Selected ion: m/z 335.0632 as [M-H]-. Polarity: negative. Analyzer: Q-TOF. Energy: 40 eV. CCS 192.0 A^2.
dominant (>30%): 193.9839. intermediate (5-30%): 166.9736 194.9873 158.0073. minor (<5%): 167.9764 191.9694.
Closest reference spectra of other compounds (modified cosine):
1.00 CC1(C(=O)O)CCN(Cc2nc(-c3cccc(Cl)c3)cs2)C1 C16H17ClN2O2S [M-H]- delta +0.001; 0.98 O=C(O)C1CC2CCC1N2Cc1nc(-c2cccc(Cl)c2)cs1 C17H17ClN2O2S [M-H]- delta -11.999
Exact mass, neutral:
336.0699
Top-ranked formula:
C16H17ClN2O2S
Give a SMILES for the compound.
O=C(O)C1CCCN(Cc2nc(-c3cccc(Cl)c3)cs2)C1
